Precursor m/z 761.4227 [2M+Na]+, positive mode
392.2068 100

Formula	C20H27N5O2
Precursor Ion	C40H54N10NaO4+
Fragments	392.2068 C20H27N5NaO2+
Instrument	Bruker timsTOF Pro 2
Collision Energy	stepped 20/40/60 eV
Ccs	286.1
